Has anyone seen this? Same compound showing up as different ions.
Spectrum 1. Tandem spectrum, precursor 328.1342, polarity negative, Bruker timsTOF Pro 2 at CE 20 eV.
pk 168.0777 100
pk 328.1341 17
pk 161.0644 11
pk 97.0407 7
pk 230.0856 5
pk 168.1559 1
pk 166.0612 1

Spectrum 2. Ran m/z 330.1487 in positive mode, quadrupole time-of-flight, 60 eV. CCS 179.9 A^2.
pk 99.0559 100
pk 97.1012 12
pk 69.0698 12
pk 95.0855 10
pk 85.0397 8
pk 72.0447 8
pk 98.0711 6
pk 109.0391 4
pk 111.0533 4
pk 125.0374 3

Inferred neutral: 329.1415 from 328.1342 as [M-H]-; 329.1414 from 330.1487 as [M+H]+
formula: C14H23N3O4S
fragments: from the [M+H]+ precursor, 99.0559 C4H7N2O+, 97.1012 C7H13+, 95.0855 C7H11+, 85.0397 C3H5N2O+, 69.0698 C5H9+
smiles: N(C)(CC(=O)Nc1cc(C)on1)S(=O)(=O)CC1CCCCC1
